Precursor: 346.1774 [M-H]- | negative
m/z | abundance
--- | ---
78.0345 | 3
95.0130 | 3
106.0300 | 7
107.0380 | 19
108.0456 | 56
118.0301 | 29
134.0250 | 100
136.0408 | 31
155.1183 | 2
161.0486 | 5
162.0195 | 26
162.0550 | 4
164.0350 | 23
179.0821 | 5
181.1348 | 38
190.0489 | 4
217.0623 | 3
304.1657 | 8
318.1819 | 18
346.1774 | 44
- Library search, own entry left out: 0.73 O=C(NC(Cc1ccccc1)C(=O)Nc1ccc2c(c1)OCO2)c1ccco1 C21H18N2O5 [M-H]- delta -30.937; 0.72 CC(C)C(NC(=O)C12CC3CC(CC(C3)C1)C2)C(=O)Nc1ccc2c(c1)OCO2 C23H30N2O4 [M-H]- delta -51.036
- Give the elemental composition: C18H25N3O4
- For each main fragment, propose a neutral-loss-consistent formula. 181.1348 C10H17N2O-; 136.0408 C7H6NO2-; 134.0250 C7H4NO2-; 118.0301 C7H4NO-; 108.0456 C6H6NO-
- Contained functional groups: amide, lactam, tertiary amine, benzene ring
- 2D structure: CC(C(=O)Nc1ccc2c(c1)OCO2)N1CCCCCNC(=O)CC1
- Instrument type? Bruker timsTOF Pro 2
- Collision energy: 40 eV
- CCS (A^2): 182.9
